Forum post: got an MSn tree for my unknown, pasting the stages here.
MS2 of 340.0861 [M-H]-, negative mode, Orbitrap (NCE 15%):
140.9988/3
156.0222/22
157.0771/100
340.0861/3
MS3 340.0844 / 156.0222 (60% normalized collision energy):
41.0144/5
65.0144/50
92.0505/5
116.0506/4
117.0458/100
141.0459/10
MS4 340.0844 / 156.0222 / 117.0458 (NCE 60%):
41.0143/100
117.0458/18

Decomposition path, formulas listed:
C18H15ClN3O2-, minus C11H8N2O gives C7H7ClNO-
Formula: C18H16ClN3O2
Class: Organoheterocyclic compounds > Quinolines and derivatives
Smiles: COc1ccc(Cl)cc1NC(=O)Nc1cc(C)nc2ccccc12
